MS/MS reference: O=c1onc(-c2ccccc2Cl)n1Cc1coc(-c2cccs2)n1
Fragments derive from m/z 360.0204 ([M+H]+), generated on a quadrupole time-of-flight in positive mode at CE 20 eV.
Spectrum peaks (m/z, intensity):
[
mz[109.011] = 102
mz[136.022] = 188
mz[164.017] = 1000
mz[360.021] = 390
]
